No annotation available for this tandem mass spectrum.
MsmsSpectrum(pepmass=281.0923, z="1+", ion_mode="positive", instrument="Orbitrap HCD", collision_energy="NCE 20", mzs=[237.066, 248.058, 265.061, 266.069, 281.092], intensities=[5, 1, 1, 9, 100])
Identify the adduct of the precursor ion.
[M+H]+
MolecularFormula:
C16H12N2O3
Propose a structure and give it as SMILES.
COc1c(OC)c2nccc3c4ccccc4n(c1=O)c23
Which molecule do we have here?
4,5-DIMETHOXYCANTHIN-6-ONE
